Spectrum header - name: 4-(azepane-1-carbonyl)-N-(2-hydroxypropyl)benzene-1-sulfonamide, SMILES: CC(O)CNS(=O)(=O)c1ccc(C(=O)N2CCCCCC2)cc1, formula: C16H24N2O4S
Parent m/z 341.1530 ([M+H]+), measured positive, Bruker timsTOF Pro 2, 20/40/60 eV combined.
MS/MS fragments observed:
M/Z;Abundance;Annotation
91.0543;8.2;
96.0808;6.9;C6H10N+
104.0257;7.6;C7H4O+
117.0610;6.6;
118.0654;6.7;C8H8N+
132.0809;6.8;C9H10N+
159.1045;7.3;C11H13N+
160.0763;5.9;C10H10NO+
174.1283;77.2;C12H16N+
184.9914;6.9;
202.1232;24.8;C13H16NO+
218.1182;7.2;
266.0851;25.7;C13H16NO3S+
284.0952;9.1;C13H18NO4S+
323.1425;21.7;C16H23N2O3S+
341.1535;100.0;C16H25N2O4S+
Ion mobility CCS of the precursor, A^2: 187.4
